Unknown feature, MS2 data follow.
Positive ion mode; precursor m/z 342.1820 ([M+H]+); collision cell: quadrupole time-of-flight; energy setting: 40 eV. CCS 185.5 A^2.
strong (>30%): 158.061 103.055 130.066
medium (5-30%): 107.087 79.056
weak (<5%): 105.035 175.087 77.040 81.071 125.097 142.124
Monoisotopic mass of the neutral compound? 341.1739. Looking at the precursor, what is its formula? C19H24N3O3+. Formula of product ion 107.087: C8H11+. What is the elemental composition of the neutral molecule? C19H23N3O3. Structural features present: alcohol, urea, benzene ring. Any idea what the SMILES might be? O=C(NCc1coc(-c2ccccc2)n1)NC1C2CCC(C2)C1CO.
